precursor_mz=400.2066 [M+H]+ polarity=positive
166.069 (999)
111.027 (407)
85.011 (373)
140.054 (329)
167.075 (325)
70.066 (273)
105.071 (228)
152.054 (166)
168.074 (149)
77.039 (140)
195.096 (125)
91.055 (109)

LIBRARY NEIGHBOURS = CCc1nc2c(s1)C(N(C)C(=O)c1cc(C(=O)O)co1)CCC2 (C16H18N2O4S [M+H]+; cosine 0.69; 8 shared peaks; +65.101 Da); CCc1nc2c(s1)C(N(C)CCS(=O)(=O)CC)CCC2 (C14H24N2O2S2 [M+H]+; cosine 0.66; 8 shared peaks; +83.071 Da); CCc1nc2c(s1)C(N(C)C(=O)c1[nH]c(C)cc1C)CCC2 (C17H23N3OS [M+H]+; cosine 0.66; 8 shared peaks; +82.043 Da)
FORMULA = C22H29N3O2S
PRECURSOR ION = C22H30N3O2S+
FRAGMENTS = 195.096 C10H15N2S+, 166.069 C9H12NS+, 152.054 C8H10NS+, 140.054 C7H10NS+, 111.027 C6H7S+, 105.071 C8H9+, 77.039 C6H5+, 70.066 C4H8N+
SMILES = CCc1nc2c(s1)C(N(C)C(=O)NCC1(c3ccccc3OC)CC1)CCC2
NAME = 1-(2-ethyl-4,5,6,7-tetrahydro-1,3-benzothiazol-7-yl)-3-{[1-(2-methoxyphenyl)cyclopropyl]methyl}-1-methylurea
INSTRUMENT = Bruker timsTOF Pro 2
COLLISION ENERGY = 60 eV
CCS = 197.1
